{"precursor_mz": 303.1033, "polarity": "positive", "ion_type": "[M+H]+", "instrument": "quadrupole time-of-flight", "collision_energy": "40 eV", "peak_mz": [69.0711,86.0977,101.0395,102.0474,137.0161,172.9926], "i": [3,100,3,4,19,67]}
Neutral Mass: 302.0953
Precursor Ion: C14H21Cl2N2O+
Fragments: 172.9926 C8H7Cl2+, 137.0161 C8H6Cl+, 102.0474 C8H6+, 86.0977 C5H12N+
Formula: C14H20Cl2N2O
Rdbe: 5
Groups: amide; primary amine; benzene ring; aryl chloride
Smiles: CC(NC(=O)C(N)C(C)(C)C)c1cccc(Cl)c1Cl
